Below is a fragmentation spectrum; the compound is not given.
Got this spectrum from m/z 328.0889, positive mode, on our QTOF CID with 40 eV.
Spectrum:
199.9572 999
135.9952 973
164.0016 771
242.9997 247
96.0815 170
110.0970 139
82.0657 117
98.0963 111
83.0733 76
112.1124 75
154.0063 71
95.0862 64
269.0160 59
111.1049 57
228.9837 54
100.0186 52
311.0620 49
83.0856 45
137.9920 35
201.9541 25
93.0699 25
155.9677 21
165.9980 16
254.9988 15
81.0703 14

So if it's [M+H]+, the molecule itself is 328.0889 - 1.0073 = 327.0816 Da.
Accurate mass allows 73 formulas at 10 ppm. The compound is C14H18ClN3O2S (+2.4 ppm, 7 rings plus double bonds).
Here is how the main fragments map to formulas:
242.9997 C9H8ClN2O2S+, loss of C5H11N
199.9572 C7H3ClNO2S+, loss of C7H16N2
135.9952 C7H3ClN+, loss of C7H16N2O2S
110.0970 C7H12N+, loss of C7H7ClN2O2S
96.0815 C6H10N+, loss of C8H9ClN2O2S
Which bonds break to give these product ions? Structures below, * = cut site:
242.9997 *CCN(*)S(=O)(=O)c1ccc(C#N)c(Cl)c1
199.9572 *S(=O)(=O)c1ccc(C#N)c(Cl)c1
135.9952 *c1ccc(C#N)c(Cl)c1
110.0970 *CC1C(C)CCCN1*
Confirmed: CC1CCCN(S(=O)(=O)c2ccc(C#N)c(Cl)c2)C1CN (C14H18ClN3O2S).
